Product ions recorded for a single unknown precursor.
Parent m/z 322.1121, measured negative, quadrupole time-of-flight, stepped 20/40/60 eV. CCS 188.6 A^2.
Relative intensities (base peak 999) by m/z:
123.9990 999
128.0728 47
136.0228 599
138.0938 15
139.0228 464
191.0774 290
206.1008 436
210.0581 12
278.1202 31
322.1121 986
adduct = [M-H]-
formula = C16H21NO4S
rdbe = 7
groups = carboxylic acid; amide; thioether; benzene ring; piperidine
name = 1-{2-[4-(methylsulfanyl)phenoxy]propanoyl}piperidine-3-carboxylic acid
smiles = CSc1ccc(OC(C)C(=O)N2CCCC(C(=O)O)C2)cc1
